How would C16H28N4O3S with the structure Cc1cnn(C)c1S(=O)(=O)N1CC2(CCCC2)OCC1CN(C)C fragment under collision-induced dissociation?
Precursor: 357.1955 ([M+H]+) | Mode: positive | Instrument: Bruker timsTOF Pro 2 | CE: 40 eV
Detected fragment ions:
strong (>30%): 140.107 [C8H14NO+] 159.023 81.070 [C6H9+]
medium (5-30%): 188.049 153.116 102.092 [C5H12NO+] 111.056 79.055 [C6H7+] 357.196 [C16H29N4O3S+] 232.076 110.097 [C7H12N+] 97.077 [C5H9N2+] 139.100 277.133 [C10H21N4O3S+]
weak (<5%): 202.065 [C7H12N3O2S+] 84.081 [C5H10N+] 122.097 [C8H12N+] 95.061 [C5H7N2+]
